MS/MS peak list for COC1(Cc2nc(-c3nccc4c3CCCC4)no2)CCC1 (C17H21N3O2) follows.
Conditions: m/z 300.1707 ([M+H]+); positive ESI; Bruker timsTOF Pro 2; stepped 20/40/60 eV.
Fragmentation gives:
ions <- data.frame(moz = c(300.1716, 268.1456, 240.1513, 216.1140, 200.0835, 174.1036, 157.0769, 142.0536, 132.0813, 130.0661, 117.0583, 103.0553, 85.0660),
  RelativeIntensity = c(100, 6, 2, 5, 9, 44, 22, 3, 5, 10, 5, 2, 14),
  ann = c("C17H22N3O2+", "C16H18N3O+", "C15H18N3+", "C12H14N3O+", "C11H10N3O+", "C10H12N3+", NA, NA, "C9H10N+", "C9H8N+", "C8H7N+", "C8H7+", "C5H9O+"))
CCS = 174.3
